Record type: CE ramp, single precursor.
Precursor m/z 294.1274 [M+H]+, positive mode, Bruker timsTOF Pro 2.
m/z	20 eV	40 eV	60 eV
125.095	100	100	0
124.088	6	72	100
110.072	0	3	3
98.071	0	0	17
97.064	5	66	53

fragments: 124.088 C6H10N3+; 98.071 C4H8N3+
formula: C14H19N3O2S
smiles: CCn1c(C)nnc1CS(=O)c1ccc(COC)cc1
